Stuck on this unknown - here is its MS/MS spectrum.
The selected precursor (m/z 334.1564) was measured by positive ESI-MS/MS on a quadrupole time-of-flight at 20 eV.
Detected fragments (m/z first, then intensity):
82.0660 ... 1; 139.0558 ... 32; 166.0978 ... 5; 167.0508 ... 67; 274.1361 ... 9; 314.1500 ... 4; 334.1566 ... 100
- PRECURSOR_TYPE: [M+H]+
- Fragment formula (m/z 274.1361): C15H17FN3O+
- Can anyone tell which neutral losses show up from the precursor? FH (hydrogen fluoride) to 314.1500
- Neutral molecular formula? C17H20FN3O3
- What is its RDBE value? 9
- Structural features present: ester, methoxy, tertiary amine, benzene ring, piperidine, aryl fluoride
- SMILES: COC(=O)C(c1ccc(F)cc1)N1CCC(c2nc(C)no2)CC1
- Name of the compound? methyl 2-(4-fluorophenyl)-2-[4-(3-methyl-1,2,4-oxadiazol-5-yl)piperidin-1-yl]acetate
